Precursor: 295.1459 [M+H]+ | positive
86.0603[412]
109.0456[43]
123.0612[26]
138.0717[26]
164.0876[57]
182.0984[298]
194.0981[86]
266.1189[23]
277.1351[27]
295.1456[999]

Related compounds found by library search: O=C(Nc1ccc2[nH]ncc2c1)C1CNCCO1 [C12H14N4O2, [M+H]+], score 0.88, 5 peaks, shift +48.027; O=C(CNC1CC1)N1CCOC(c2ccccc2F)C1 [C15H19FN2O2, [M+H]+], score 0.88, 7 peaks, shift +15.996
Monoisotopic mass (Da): 294.1380
Formulas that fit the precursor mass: C16H23O3P (+0.5 ppm), C15H19FN2O3 (+2.2 ppm), C10H23ClN6S (-2.4 ppm), C15H22ClF3 (+8.2 ppm); 25 CHNOPSFCl formulas within 10 ppm
Chemical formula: C15H19FN2O3
Report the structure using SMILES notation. O=C(C1CNCCO1)N1CCOC(c2ccccc2F)C1
Which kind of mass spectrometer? Bruker timsTOF Pro 2
Collision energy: stepped 20/40/60 eV
CCS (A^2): 170.6
